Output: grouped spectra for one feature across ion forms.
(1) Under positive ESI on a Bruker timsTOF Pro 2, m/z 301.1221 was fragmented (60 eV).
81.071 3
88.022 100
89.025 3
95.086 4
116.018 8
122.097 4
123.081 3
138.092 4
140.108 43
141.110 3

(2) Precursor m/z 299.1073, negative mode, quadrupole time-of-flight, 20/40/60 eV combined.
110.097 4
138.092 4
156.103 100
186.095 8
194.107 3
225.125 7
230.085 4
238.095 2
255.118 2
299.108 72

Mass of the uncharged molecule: 300.1148 from 301.1221 as [M+H]+, 300.1146 from 299.1073 as [M-H]-.
Which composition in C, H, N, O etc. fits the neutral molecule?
C13H20N2O4S
Identify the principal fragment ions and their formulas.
from the [M+H]+ precursor, 140.108 C8H14NO+; 138.092 C8H12NO+; 122.097 C8H12N+; 116.018 C4H6NOS+; 88.022 C3H6NS+
Connectivity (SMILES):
O=C(O)CCC1CCCCN1C(=O)CN1CSCC1=O
